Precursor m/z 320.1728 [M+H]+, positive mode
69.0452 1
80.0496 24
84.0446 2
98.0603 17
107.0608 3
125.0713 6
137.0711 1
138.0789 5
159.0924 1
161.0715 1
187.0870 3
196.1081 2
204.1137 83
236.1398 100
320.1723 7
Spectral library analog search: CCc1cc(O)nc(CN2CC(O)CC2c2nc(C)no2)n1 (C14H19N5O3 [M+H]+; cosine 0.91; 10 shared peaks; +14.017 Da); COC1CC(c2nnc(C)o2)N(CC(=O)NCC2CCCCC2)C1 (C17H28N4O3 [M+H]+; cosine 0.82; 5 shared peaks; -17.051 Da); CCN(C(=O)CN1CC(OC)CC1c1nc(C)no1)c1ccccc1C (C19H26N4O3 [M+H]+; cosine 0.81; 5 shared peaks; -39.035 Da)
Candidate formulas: C13H26N3O4P (-1.8 ppm), C15H21N5O3 (+3.4 ppm), C14H25NO7 (+7.6 ppm), C12H22F5N3O (-8.7 ppm); 21 CHNOPSFCl formulas within 10 ppm
Neutral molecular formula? C15H21N5O3
Give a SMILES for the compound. CCc1cc(O)nc(CN2CC(OC)CC2c2nc(C)no2)n1
Instrument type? Bruker timsTOF Pro 2
Which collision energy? 20/40/60 eV combined
CCS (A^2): 173.5
